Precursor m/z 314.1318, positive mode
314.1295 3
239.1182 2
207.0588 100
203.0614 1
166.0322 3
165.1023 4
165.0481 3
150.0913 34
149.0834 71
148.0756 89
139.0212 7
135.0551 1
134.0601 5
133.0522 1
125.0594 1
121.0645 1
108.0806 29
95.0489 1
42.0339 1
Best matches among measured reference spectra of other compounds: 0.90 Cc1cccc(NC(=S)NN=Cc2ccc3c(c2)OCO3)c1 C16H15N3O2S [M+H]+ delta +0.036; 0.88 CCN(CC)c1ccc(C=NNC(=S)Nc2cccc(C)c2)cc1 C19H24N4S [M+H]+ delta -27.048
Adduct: [M+H]+
Anyone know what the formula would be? C17H19N3OS
Write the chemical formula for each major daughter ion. 207.0588 C10H11N2OS+; 165.1023 C9H13N2O+; 165.0481 C8H9N2S+; 150.0913 C9H12NO+; 149.0834 C9H11NO+; 148.0756 C9H10NO+; 134.0601 C8H8NO+; 108.0806 C7H10N+
Functional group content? methoxy, aniline nitrogen, benzene ring
Predicted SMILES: COc1ccc(C(C)=NNC(=S)Nc2cccc(C)c2)cc1
What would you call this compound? (2E)-2-[1-(4-methoxyphenyl)ethylidene]-N-(3-methylphenyl)hydrazinecarbothioamide
Which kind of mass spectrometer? Orbitrap ID-X
Energy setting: NCE 30
